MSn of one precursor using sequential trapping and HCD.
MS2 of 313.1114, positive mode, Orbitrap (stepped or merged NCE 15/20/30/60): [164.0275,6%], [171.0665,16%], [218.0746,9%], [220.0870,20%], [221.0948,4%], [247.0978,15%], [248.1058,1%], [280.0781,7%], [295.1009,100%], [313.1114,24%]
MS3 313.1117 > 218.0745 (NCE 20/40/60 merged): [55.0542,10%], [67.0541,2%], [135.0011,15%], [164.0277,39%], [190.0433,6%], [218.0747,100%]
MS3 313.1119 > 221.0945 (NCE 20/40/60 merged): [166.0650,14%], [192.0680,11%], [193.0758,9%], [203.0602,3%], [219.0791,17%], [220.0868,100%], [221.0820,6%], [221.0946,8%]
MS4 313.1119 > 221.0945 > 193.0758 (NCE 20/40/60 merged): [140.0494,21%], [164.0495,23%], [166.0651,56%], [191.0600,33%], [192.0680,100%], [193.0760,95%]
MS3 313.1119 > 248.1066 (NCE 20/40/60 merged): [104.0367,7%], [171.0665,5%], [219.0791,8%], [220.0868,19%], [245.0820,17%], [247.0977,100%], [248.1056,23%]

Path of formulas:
C16H17N4OS+ -(CH5OS)-> C15H12N4+
{"adduct": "[M+H]+", "formula": "C16H16N4OS", "smiles": "C(O)(CNc1ncnc2ncccc12)c1ccc(SC)cc1"}
